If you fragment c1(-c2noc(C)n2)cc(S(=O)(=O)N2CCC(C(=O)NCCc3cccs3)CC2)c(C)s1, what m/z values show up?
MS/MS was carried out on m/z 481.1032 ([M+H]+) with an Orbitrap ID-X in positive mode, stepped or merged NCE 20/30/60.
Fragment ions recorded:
mass:
82.065 111.026 128.053 137.017 179.028 195.022 242.989 272.016 301.068 326.063 354.057 481.102
int:
30 80 21 30 17 60 87 68 34 100 75 42
ann:
[C5H8N+] [C6H7S+] [C6H10NS+] [C6H5N2S+] [C8H7N2OS+] - [C8H7N2O3S2+] [C9H10N3O3S2+] [C12H17N2O3S2+] [C13H16N3O3S2+] [C14H16N3O4S2+] [C20H25N4O4S3+]
